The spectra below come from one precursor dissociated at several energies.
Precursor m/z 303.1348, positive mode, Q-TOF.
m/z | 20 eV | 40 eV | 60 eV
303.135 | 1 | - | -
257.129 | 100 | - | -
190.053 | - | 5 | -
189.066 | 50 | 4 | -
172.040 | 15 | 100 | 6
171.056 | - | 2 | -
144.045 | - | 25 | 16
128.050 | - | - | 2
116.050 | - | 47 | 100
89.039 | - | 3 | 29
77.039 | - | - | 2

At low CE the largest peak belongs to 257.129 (C15H17N2O2+); by high CE, 116.050 (C8H6N+) is largest.
Q: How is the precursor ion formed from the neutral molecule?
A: [M+H]+
Q: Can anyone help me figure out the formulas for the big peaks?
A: 257.129 C15H17N2O2+, 189.066 C10H9N2O2+, 172.040 C10H6NO2+, 144.045 C9H6NO+, 116.050 C8H6N+
Q: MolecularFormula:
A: C16H18N2O4
Q: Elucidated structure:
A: o1cc(C(=O)NC(C(=O)O)C(C)(C)C)nc1-c1ccccc1
